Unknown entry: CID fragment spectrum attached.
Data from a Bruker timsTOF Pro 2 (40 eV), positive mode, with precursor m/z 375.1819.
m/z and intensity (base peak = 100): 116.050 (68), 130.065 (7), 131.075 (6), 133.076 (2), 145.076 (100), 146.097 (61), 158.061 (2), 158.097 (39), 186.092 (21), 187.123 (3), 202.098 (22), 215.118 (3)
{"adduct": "[M+H]+", "neutral_mass": "374.1743", "formula": "C22H22N4O2", "rdbe": "14", "smiles": "N#Cc1cccc(CNC(=O)CN2CC(=O)Nc3cccc4c3C2CCC4)c1"}
